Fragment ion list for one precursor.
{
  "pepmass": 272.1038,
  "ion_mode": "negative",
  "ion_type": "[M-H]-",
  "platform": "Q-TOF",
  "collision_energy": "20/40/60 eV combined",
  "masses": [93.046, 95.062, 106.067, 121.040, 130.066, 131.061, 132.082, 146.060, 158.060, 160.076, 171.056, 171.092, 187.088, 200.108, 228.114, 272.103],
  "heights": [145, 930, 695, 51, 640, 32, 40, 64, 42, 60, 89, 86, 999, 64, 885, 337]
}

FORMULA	C14H15N3O3
SMILES	c1c(NC(=O)c2cn(C)nc2C)ccc(C)c1C(=O)O
NAME	5-(1,3-dimethyl-1H-pyrazole-4-amido)-2-methylbenzoic acid
